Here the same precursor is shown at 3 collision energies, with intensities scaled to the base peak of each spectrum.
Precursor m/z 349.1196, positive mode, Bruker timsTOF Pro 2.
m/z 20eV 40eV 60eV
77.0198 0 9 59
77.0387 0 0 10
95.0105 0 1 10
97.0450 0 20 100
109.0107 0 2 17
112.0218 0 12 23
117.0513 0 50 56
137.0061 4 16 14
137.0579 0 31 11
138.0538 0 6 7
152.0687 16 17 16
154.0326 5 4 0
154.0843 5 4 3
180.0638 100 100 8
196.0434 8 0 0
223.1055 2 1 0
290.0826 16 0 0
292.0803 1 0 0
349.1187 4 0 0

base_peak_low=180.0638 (C7H9F3NO+); base_peak_high=97.0450 (C6H6F+)
{"adduct": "[M+H]+", "fragments": "290.0826 C13H15F3NOS+; 180.0638 C7H9F3NO+; 152.0687 C6H9F3N+; 137.0579 C6H8F3+; 137.0061 C7H5OS+; 117.0513 C6H7F2+; 112.0218 C5H6NS+; 109.0107 C6H5S+", "formula": "C15H19F3N2O2S", "name": "N-[3-oxo-1-(thiophen-2-yl)-3-[3-(trifluoromethyl)piperidin-1-yl]propyl]acetamide", "smiles": "CC(=O)NC(CC(=O)N1CCCC(C(F)(F)F)C1)c1cccs1"}
